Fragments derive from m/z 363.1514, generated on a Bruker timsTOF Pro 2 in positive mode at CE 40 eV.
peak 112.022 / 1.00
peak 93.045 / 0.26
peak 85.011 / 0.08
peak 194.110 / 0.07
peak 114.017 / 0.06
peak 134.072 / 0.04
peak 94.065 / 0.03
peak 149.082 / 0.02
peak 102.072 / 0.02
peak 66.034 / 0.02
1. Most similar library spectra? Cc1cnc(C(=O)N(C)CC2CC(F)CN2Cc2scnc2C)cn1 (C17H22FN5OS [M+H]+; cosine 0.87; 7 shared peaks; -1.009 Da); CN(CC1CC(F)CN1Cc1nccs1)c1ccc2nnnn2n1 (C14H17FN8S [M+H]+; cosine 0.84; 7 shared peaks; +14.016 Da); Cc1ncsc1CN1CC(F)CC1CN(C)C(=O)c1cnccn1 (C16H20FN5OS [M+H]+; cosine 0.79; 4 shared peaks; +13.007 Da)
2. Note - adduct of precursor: [M+H]+
3. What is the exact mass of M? 362.1437
4. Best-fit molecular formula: C15H19FN8S
5. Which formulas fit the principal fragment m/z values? 112.022 C5H6NS+
6. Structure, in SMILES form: Cc1ncsc1CN1CC(F)CC1CN(C)c1ccc2nnnn2n1
